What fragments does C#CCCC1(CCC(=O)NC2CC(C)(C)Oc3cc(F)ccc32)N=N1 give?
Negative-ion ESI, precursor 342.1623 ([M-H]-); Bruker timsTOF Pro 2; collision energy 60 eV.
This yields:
Dominant:
111.026 [C6H4FO-] 136.020 [C7H3FNO-] 138.036 [C7H5FNO-]
Intermediate:
91.018 [C6H3O-] 124.031 147.055 [C8H7N2O-]
Minor:
91.021 161.039 161.043 [C10H6FO-] 162.047 177.068 [C9H9N2O2-] 177.071 201.072 [C13H10FO-]
CCS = 184.3
